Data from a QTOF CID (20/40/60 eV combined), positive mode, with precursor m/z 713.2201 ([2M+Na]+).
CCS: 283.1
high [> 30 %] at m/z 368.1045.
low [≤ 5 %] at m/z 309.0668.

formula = C17H19N3O3S
smiles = CNC(=O)C1(NC(=O)c2csc(-c3ccc(O)cc3)n2)CCCC1
name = 2-(4-hydroxyphenyl)-N-[1-(methylcarbamoyl)cyclopentyl]-1,3-thiazole-4-carboxamide
